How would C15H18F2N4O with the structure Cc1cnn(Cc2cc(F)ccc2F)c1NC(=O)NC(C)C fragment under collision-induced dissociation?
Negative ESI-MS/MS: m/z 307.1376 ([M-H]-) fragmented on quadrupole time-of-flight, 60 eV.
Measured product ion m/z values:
Abundant (30-100%)	158.0419; 186.0478 [C10H5FN3-]
Less abundant (5-30%)	114.0347; 134.0410; 174.0726 [C11H9FN-]; 187.0569; 200.0631 [C11H7FN3-]
Low abundance (0-5%)	79.0306 [C4H3N2-]; 120.0244; 134.0451; 148.0572; 154.0649; 159.0369; 172.0563 [C11H7FN-]; 173.0510 [C10H6FN2-]; 173.0624
Ion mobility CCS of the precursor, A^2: 171.6
